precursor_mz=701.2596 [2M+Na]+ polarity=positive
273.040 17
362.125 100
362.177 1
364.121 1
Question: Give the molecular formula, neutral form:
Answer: C16H22ClN3O3
Question: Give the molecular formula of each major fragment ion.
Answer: 273.040 C12H11ClN2NaO2+
Question: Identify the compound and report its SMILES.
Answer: CCC(CO)NC(=O)NC1CCCN(c2ccccc2Cl)C1=O
Question: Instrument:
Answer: Bruker timsTOF Pro 2
Question: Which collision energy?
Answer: stepped 20/40/60 eV
Question: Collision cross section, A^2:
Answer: 240.2
